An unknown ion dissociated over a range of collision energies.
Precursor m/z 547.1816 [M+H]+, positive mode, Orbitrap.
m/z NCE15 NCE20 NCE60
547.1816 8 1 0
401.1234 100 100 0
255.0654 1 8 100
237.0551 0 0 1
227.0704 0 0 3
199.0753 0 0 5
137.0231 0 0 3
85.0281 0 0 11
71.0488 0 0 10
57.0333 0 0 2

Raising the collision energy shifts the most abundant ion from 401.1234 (C21H21O8+) to 255.0654 (C15H11O4+).
{"fragments": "401.1234 C21H21O8+, 255.0654 C15H11O4+, 85.0281 C4H5O2+, 71.0488 C4H7O+", "formula": "C27H30O12", "smiles": "CC1OC(Oc2ccc(-c3coc4cc(OC5OC(C)C(O)C(O)C5O)ccc4c3=O)cc2)C(O)C(O)C1O", "main_family": "Streptomycetaceae"}
